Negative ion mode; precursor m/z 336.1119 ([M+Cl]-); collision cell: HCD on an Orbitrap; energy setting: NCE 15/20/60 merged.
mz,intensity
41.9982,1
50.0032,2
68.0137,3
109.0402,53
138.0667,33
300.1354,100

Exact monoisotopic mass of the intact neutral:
301.1426
Interpret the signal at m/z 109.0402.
C5H5N2O-
Neutral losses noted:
ClH (hydrogen chloride) to 300.1354
Empirical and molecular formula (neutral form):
C16H19N3O3
Double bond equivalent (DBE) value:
9
Elucidated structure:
c12ccc(O)cc1CN(C(=O)Nc1c(C)noc1CC)CC2
